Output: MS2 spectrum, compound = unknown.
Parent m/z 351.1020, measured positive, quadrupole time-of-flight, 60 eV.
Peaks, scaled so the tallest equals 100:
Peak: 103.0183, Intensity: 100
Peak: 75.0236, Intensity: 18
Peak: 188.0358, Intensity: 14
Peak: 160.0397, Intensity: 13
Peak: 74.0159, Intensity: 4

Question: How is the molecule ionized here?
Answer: [M+H]+
Question: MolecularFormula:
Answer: C16H18N2O5S
Question: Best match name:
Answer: 5-(3-methanesulfonylpiperidine-1-carbonyl)-2-methyl-2,3-dihydro-1H-isoindole-1,3-dione
Question: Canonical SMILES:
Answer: CN1C(=O)c2ccc(C(=O)N3CCCC(S(C)(=O)=O)C3)cc2C1=O
